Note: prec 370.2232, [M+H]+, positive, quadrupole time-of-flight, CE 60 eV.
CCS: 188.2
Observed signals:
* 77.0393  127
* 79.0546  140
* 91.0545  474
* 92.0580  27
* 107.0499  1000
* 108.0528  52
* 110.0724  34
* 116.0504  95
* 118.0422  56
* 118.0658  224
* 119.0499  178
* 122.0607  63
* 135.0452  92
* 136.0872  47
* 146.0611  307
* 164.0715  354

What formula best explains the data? C20H27N5O2. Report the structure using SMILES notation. Cc1nc2n(n1)CC(NCc1ccccc1OCC(=O)NCC1CC1)CC2.
